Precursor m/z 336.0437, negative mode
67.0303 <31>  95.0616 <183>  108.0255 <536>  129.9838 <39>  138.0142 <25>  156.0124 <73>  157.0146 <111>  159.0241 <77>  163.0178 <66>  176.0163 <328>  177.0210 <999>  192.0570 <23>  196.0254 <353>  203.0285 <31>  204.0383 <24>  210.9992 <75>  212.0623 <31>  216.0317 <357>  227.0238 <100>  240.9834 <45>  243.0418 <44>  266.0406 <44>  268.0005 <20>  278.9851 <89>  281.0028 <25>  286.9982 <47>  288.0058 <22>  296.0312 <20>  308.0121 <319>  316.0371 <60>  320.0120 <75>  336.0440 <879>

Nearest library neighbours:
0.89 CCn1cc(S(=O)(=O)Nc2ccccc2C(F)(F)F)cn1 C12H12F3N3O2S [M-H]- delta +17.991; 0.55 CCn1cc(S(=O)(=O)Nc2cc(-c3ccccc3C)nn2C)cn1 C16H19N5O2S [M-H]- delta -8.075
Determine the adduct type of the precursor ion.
[M-H]-
If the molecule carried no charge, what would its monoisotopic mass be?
337.0508
What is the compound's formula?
C12H11F4N3O2S
What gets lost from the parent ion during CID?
C2H4 (ethylene) to 308.0121
Translate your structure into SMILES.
c1nn(CC)cc1S(=O)(=O)Nc1ccc(F)cc1C(F)(F)F
What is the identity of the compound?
1-ethyl-N-[4-fluoro-2-(trifluoromethyl)phenyl]-1H-pyrazole-4-sulfonamide
Which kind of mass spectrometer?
Bruker timsTOF Pro 2
Energy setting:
40 eV
Collision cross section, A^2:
165.5
